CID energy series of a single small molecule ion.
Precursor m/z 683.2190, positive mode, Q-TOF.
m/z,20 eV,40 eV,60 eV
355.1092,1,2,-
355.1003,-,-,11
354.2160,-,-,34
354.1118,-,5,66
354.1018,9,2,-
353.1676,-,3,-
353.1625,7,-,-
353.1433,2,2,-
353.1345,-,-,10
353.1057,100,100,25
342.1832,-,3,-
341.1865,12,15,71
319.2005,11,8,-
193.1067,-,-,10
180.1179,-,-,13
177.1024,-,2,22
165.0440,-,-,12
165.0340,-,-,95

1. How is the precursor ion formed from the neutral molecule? [2M+Na]+
2. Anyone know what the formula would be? C16H18N4O2S
3. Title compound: 4-ethyl-3-({[5-(3-methoxyphenyl)-1,3-oxazol-2-yl]methyl}sulfanyl)-5-methyl-4H-1,2,4-triazole
4. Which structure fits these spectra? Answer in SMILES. c1(SCc2ncc(-c3cccc(OC)c3)o2)nnc(C)n1CC
